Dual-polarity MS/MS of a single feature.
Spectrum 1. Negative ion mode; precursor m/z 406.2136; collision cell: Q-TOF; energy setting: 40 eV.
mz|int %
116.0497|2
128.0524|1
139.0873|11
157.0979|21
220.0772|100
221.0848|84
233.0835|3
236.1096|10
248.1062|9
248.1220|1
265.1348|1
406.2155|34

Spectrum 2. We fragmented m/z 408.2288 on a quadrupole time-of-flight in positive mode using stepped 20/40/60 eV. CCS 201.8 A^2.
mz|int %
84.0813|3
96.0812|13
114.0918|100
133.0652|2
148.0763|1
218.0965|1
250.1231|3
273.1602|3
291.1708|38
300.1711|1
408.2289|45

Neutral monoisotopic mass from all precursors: 407.2209 from 406.2136 as [M-H]-; 407.2215 from 408.2288 as [M+H]+.
Deduce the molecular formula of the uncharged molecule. C24H29N3O3
Q: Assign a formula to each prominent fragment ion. from the [M-H]- precursor, 236.1096 C16H14NO-, 221.0848 C15H11NO-, 220.0772 C15H10NO-, 157.0979 C7H13N2O2-, 139.0873 C7H11N2O-
Structure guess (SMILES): COc1ccc(C(CNC(=O)CN2CCCC(O)C2)c2c[nH]c3ccccc23)cc1
